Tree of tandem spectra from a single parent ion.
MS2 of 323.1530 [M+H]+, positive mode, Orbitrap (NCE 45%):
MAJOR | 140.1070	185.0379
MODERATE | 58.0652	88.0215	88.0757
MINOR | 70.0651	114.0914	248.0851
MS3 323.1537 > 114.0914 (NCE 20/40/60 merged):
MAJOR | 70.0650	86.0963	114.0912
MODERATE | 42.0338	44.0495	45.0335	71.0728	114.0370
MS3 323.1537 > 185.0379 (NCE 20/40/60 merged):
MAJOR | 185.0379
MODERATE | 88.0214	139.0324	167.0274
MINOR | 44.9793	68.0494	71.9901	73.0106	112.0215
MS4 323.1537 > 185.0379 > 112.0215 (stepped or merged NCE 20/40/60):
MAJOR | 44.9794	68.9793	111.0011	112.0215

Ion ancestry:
C15H23N4O2S+ -(C9H11N3OS)-> C6H12NO+
Assigned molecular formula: C15H22N4O2S. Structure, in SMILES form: CN1CCOC2CCN(C(=O)c3csc(NC4CC4)n3)CC21.
